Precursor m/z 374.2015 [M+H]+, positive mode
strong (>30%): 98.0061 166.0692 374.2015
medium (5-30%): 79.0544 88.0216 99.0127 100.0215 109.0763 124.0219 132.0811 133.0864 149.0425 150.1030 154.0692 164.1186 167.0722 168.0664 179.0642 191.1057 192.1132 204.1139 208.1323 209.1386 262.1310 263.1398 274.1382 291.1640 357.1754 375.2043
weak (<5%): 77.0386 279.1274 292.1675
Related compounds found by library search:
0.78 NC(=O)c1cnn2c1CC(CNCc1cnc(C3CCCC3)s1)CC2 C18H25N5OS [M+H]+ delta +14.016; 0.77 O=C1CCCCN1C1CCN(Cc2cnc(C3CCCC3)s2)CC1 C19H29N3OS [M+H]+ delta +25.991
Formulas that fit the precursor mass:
C19H27N5OS (+1.6 ppm), C11H26ClF2N9O (+6.8 ppm), C13H32ClN5O3S (+7.5 ppm), C19H24FN5O2 (+7.6 ppm), C19H32FNOS2 (+8.8 ppm); 51 CHNOPSFCl formulas within 10 ppm
Composition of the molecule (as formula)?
C19H27N5OS
Best-matching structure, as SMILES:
CCn1cc(C2NC(=O)CCC2NCc2cnc(C3CCCC3)s2)cn1
Which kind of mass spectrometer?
Bruker timsTOF Pro 2
Energy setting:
20/40/60 eV combined
Collision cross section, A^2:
193.6
